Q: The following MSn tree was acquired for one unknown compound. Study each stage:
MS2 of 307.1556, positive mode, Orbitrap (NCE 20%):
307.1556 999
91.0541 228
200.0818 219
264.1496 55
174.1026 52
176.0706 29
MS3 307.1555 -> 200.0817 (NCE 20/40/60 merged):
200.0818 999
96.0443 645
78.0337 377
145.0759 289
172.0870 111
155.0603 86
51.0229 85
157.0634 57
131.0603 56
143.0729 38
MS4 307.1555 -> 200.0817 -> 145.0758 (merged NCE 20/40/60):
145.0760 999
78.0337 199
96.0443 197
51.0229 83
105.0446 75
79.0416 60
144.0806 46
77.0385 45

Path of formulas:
C18H19N4O+ -(C7H9N)-> C11H10N3O+ -(C2HNO)-> C9H9N2+
What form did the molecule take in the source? [M+H]+
Chemical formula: C18H18N4O
Can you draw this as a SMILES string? CCc1c(C(=O)NCc2ccccc2)cnn1-c1ccccn1
